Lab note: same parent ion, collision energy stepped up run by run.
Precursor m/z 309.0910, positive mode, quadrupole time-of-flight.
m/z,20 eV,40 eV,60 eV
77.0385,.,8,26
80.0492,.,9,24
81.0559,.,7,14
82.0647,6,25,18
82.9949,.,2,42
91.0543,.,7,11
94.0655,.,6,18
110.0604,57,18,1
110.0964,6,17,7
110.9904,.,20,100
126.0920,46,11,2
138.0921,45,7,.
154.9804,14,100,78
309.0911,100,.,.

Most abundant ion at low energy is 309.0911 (C14H17N2O4S+); at high energy it is 110.9904 (C5H3OS+).
Adduct	[M+H]+
Fragments	154.9804 C6H3O3S+; 138.0921 C8H12NO+; 126.0920 C7H12NO+; 110.9904 C5H3OS+; 110.0964 C7H12N+; 110.0604 C6H8NO+; 94.0655 C6H8N+; 82.9949 C4H3S+
Formula	C14H16N2O4S
Smiles	CCc1noc(CC)c1CNC(=O)c1ccc(C(=O)O)s1
